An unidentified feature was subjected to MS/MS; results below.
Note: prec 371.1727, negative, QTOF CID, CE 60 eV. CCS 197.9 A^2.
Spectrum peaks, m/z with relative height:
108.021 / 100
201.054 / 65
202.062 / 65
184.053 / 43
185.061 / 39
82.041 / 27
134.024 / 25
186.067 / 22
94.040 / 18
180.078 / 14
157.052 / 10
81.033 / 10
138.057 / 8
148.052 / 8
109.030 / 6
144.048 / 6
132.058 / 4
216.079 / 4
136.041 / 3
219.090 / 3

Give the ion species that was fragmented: [M-H]-. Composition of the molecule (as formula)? C19H24N4O4. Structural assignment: CCN1CC(C(=O)Nc2ccnn2Cc2cccc(OC)c2OC)CC1=O.
